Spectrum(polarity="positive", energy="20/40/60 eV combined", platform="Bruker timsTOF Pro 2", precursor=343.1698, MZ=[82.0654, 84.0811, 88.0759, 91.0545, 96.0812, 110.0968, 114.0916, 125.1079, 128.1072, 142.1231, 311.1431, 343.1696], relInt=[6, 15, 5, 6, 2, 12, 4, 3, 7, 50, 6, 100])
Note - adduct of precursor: [M+H]+
Empirical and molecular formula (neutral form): C16H26N2O4S
Structure, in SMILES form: COCCN1CCCC1CNS(=O)(=O)c1cc(C)ccc1OC
